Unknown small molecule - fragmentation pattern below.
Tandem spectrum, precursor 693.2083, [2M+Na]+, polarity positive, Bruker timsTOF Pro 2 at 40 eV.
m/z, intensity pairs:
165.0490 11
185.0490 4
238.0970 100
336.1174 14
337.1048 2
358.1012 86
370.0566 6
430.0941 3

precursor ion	C32H36F2N6NaO4S2+
formula	C16H18FN3O2S
smiles	Cn1nccc1S(=O)(=O)N1CC2(CCCC2)c2cccc(F)c21
